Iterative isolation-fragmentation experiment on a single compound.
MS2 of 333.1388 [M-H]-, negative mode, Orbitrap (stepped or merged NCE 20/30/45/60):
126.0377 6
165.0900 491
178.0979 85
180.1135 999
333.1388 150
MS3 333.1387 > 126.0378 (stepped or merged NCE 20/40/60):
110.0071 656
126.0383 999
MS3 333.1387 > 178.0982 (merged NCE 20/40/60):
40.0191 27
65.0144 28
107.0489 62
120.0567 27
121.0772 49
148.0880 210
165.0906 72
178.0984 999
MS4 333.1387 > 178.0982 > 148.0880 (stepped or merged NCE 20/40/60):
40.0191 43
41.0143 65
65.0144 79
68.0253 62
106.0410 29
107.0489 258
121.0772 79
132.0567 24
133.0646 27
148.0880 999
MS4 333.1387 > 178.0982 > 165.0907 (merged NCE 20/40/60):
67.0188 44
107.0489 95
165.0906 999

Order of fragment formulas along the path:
C16H21N4O2S- -(C10H13N3O2)-> C6H8NS-
C16H21N4O2S- -(C7H9NOS)-> C9H12N3O- -(CH2O)-> C8H10N3-
C16H21N4O2S- -(C7H9NOS)-> C9H12N3O- -(CH)-> C8H11N3O-
1. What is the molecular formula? C16H22N4O2S
2. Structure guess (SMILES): CC(NC(=O)Nc1cc(C2CCCOC2)nn1C)c1cccs1
